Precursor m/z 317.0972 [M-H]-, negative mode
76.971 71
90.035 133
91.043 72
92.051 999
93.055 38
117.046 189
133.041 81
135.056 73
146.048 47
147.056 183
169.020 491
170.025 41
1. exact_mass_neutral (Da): 318.1038
2. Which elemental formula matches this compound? C16H18N2O3S
3. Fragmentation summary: 169.020 C7H7NO2S-; 147.056 C8H7N2O-; 117.046 C7H5N2-; 92.051 C6H6N-; 90.035 C6H4N-
4. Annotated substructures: amide, aniline nitrogen, sulfonamide, benzene ring
5. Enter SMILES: c1(C(=O)NCCc2ccccc2)ccc(NS(C)(=O)=O)cc1
6. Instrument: Bruker timsTOF Pro 2
7. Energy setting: 60 eV
8. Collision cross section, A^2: 184.6
